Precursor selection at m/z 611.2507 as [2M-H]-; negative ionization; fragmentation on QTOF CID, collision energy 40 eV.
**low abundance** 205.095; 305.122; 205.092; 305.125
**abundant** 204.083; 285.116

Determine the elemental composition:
C15H16F2N4O
Best-matching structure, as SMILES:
O=C(NCc1nnc[nH]1)C1(c2ccc(F)cc2F)CCCC1
